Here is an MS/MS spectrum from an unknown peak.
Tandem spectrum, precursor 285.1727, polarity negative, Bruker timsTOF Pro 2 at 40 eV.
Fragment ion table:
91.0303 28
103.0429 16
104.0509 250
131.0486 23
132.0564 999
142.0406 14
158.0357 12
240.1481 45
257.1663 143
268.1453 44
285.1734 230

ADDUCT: [M-H]-
FORMULA: C16H22N4O
SMILES: NC(CC1CCCCC1)C(=O)Nc1ccc2c[nH]nc2c1
